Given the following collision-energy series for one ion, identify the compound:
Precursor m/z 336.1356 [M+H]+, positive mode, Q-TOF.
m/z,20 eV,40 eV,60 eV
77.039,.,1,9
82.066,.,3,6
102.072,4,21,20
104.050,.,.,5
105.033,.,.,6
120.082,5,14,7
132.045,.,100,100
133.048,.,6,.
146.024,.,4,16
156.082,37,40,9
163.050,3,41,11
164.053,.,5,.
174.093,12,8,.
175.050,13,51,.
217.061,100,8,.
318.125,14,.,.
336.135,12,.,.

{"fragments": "318.125 C16H17FN3O3+, 217.061 C11H9N2O3+, 175.050 C9H7N2O2+, 174.093 C8H13FNO2+, 163.050 C8H7N2O2+, 156.082 C8H11FNO+, 146.024 C8H4NO2+, 120.082 C5H11FNO+", "formula": "C16H18FN3O4", "smiles": "O=C(CCn1c(=O)[nH]c(=O)c2ccccc21)N1CC(F)CC1CO"}
